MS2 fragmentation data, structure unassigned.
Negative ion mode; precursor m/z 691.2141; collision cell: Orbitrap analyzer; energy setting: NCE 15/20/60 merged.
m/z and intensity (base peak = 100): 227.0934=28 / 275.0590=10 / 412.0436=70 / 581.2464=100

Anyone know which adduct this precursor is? [M+HCOO]-
Which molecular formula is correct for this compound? C30H39ClN6O4S2
SMILES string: CNc1nccc(CN(C2CCC(N)CC2)S(=O)(=O)c2ccc(S(=O)(=O)N(Cc3ccc(Cl)cc3)C3CCCC3)cc2)n1
So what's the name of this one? Deltasonamide 2
